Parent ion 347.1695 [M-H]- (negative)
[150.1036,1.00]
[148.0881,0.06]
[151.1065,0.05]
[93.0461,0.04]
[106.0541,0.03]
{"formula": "C18H22F2N4O", "groups": "urea, benzene ring, piperidine, imidazole, aryl fluoride", "smiles": "CC(CNC(=O)N1CCC(c2c[nH]cn2)CC1)c1ccc(F)cc1F", "instrument": "Bruker timsTOF Pro 2", "collision_energy": "20/40/60 eV combined", "ccs": "180.2"}
